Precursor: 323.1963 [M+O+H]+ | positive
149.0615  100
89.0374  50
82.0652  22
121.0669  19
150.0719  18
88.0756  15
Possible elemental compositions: C17H26N2O3 (-0.8 ppm), C11H27N6O2P (+2.6 ppm), C15H25F3N2O (+7.2 ppm); 15 CHNOPSFCl formulas within 10 ppm. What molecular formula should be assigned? C17H26N2O3. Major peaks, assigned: 149.0615 C9H9O2+, 89.0374 C7H5+, 82.0652 C5H8N+. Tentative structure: c1(C(=O)N(C)CC2CC(OC)CN2C)ccc(COC)cc1. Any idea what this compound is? N-{[(2S,4S)-4-methoxy-1-methylpyrrolidin-2-yl]methyl}-4-(methoxymethyl)-N-methylbenzamide. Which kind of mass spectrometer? Bruker timsTOF Pro 2. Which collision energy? 40 eV. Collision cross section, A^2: 181.1.
